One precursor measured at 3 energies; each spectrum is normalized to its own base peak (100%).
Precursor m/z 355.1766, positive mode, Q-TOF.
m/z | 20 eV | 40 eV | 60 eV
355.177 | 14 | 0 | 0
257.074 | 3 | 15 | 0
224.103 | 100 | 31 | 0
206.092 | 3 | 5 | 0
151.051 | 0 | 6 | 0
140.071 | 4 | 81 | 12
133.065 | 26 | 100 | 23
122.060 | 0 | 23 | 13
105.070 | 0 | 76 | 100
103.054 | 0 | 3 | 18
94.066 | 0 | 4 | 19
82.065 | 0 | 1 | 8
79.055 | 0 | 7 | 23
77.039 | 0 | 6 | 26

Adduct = [M+H]+
Fragments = 133.065 C9H9O+, 122.060 C7H8NO+, 105.070 C8H9+, 103.054 C8H7+, 94.066 C6H8N+, 77.039 C6H5+
Formula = C19H22N4O3
Smiles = Cc1noc(C2CC(=O)N(C3CN(C(=O)c4cccc(C)c4C)C3)C2)n1
Name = 1-[1-(2,3-dimethylbenzoyl)azetidin-3-yl]-4-(3-methyl-1,2,4-oxadiazol-5-yl)pyrrolidin-2-one
